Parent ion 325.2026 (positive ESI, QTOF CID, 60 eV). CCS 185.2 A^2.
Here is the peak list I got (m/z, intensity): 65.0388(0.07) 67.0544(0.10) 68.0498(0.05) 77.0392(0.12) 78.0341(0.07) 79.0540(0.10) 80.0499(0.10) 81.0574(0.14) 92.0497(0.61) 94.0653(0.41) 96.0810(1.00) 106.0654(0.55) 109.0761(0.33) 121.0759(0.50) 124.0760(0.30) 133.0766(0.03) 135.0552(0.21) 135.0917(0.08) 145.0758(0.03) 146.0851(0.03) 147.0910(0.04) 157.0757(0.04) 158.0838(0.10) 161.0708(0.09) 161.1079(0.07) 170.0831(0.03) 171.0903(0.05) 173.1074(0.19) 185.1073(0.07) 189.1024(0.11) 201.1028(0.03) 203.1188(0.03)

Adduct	[M+H]+
Formula	C19H24N4O
Name	N-(5-methylpyridin-2-yl)-1-[2-(pyridin-4-yl)ethyl]piperidine-4-carboxamide
Smiles	Cc1ccc(NC(=O)C2CCN(CCc3ccncc3)CC2)nc1
